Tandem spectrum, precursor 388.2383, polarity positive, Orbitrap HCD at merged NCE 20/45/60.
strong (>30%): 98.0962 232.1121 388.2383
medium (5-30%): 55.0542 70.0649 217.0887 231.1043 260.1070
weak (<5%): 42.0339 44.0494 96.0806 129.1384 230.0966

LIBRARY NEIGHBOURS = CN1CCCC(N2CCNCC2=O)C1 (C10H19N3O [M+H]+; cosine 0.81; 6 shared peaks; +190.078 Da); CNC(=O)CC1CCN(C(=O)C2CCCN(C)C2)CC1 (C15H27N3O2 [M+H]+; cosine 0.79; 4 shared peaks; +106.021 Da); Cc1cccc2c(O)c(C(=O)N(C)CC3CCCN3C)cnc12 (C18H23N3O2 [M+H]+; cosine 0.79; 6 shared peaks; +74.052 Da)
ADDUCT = [M+H]+
FORMULA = C25H29N3O
FRAGMENTS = 260.1070 C18H14NO+; 232.1121 C17H14N+; 217.0887 C16H11N+; 98.0962 C6H12N+; 70.0649 C4H8N+
GROUPS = amide, tertiary amine, benzene ring, pyridine, piperidine
SMILES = Cc1nc2ccccc2c(-c2ccccc2)c1CC(=O)N(C)C1CCN(C)CC1
